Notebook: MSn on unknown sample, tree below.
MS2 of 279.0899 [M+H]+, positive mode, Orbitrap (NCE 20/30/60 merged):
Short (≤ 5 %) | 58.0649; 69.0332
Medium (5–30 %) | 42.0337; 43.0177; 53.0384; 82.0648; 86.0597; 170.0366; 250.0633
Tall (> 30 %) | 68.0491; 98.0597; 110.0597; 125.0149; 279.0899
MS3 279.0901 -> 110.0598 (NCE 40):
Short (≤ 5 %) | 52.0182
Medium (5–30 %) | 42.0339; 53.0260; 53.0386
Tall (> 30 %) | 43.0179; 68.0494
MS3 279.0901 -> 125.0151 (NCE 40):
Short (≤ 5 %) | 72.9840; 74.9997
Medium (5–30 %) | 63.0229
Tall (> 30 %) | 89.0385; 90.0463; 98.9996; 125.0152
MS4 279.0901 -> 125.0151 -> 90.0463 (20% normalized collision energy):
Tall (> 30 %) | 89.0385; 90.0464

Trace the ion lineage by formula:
C14H16ClN2O2+ -(C8H8ClNO)-> C6H8NO+
C14H16ClN2O2+ -(C7H10N2O2)-> C7H6Cl+ -(Cl)-> C7H6+
1. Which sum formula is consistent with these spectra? C14H15ClN2O2
2. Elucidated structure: Cc1noc(C)c1CNC(=O)Cc1cccc(Cl)c1
